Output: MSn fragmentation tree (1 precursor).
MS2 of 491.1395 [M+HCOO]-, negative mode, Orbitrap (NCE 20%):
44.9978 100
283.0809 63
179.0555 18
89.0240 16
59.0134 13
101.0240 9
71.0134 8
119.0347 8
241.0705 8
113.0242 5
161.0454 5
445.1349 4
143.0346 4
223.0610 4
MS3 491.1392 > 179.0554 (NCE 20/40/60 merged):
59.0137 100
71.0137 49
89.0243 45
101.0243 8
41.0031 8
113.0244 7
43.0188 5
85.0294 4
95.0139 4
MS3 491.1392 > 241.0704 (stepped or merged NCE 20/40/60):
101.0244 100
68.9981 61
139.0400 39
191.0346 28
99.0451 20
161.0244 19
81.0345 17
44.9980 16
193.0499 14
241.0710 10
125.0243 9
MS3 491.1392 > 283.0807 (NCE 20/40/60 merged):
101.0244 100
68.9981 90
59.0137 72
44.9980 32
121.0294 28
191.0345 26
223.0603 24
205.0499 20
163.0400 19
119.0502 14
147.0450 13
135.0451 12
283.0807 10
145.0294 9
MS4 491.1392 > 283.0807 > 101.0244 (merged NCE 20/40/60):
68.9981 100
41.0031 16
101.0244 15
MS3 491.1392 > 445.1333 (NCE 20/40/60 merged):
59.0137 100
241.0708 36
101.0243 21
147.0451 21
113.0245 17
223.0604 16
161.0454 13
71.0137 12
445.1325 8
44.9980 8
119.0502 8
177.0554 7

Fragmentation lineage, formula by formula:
C20H27O14- -(C14H16O8)-> C6H11O6-
C20H27O14- -(C9H14O8)-> C11H13O6-
C20H27O14- -(C7H12O7)-> C13H15O7- -(C9H10O4)-> C4H5O3-
C20H27O14- -(CH2O2)-> C19H25O12-
1. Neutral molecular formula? C19H26O12
2. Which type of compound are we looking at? Prenol lipids / Terpene glycosides
3. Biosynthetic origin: Terpenoids; Monoterpenoids; Iridoids monoterpenoids
4. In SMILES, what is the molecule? COC(=O)C1=COC(OC2OC(CO)C(O)C(O)C2O)C2C(COC(C)=O)=CC(O)C12
5. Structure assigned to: Daphylloside
